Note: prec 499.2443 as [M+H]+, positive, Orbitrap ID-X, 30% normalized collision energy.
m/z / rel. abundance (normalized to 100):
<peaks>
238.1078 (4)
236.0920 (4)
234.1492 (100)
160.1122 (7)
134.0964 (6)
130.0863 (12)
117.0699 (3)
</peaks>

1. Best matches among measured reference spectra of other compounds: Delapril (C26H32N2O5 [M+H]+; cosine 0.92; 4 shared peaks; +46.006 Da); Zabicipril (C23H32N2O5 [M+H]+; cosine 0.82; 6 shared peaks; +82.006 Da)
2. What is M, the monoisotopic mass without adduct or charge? 498.2366
3. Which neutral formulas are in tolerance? C27H34N2O7 (+0.8 ppm), C26H39ClO7 (-2.8 ppm), C18H39ClF3N4O4P (+4.2 ppm); 122 CHNOPSFCl formulas within 5 ppm
4. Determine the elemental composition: C27H34N2O7
5. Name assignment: Moexipril
6. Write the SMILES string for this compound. CCOC(=O)C(CCc1ccccc1)NC(C)C(=O)N1Cc2cc(OC)c(OC)cc2CC1C(=O)O
